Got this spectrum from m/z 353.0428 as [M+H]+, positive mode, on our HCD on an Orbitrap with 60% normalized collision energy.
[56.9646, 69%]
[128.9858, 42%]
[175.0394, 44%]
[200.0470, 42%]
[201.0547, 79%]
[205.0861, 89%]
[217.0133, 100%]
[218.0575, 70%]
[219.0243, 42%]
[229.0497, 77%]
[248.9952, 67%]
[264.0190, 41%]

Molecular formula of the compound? C16H13ClO7. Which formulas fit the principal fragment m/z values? 264.0190 C13H9ClO4+; 248.9952 C12H6ClO4+; 229.0497 C13H9O4+; 218.0575 C12H10O4+; 217.0133 C11H5O5+; 201.0547 C12H9O3+; 200.0470 C12H8O3+; 175.0394 C10H7O3+. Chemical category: Phenylpropanoids and polyketides > Isocoumarins and derivatives. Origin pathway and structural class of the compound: Shikimates and Phenylpropanoids; Coumarins. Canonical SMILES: C1(OC)=C(Cl)C(C)(O)c2c(oc(=O)c3c(O)cc(OC)cc23)C1=O. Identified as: (1R)-2-chloro-1,7-dihydroxy-3,9-dimethoxy-1-methylbenzo[c]chromene-4,6-dione.
